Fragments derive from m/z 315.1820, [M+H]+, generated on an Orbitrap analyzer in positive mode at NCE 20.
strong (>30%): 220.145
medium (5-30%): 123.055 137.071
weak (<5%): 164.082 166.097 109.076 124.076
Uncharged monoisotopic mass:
314.1743
Parent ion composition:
C17H23N4O2+
What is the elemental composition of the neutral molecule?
C17H22N4O2
Which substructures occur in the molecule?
amide; pyridine; piperidine; pyrazole
Please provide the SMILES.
Cc1cc(C(=O)N2CCCC(COc3ccncc3)C2)n(C)n1
